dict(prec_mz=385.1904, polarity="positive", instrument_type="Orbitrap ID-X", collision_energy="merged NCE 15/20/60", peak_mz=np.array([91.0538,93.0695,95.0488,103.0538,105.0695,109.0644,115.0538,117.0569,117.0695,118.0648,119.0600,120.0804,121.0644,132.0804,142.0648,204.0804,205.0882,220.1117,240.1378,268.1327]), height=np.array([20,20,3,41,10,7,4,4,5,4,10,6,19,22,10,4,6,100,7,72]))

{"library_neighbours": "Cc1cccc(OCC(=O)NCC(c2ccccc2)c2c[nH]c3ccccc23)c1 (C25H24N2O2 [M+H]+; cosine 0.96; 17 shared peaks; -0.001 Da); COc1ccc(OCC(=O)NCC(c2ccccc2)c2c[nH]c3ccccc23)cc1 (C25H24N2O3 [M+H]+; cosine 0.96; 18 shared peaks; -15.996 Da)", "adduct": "[M+H]+", "neutral_mass": "384.1838", "formula": "C25H24N2O2", "smiles": "Cc1ccc(OCC(=O)NCC(c2ccccc2)c2c[nH]c3ccccc23)cc1"}
